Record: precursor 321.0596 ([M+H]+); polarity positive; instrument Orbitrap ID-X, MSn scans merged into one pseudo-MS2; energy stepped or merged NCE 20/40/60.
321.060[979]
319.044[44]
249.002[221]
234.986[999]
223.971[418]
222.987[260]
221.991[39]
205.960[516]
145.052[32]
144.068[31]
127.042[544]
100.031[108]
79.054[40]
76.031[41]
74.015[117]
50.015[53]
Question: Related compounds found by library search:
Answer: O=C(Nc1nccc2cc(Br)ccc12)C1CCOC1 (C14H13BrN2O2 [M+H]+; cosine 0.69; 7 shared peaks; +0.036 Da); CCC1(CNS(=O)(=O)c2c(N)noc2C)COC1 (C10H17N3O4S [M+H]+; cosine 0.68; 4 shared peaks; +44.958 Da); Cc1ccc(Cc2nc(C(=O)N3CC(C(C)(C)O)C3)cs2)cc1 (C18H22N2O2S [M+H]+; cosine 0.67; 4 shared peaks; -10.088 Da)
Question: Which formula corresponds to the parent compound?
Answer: C15H17BrN2O
Question: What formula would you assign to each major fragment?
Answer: 234.986 C10H8BrN2+; 205.960 C9H5BrN+; 127.042 C9H5N+
Question: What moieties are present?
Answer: alcohol; benzene ring; pyridine; piperidine; aryl bromide
Question: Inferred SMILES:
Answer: OCC1CCN(c2ccc3ccc(Br)cc3n2)CC1
